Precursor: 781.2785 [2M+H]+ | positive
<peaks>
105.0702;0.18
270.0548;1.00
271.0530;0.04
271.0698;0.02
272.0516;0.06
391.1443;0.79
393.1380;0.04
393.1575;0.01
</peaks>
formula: C18H22N4O4S
smiles: Cc1ccccc1CNC(=O)Cn1cnc2c(c1=O)CCN(S(C)(=O)=O)C2
instrument: Bruker timsTOF Pro 2
collision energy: 40 eV
ccs: 261.2
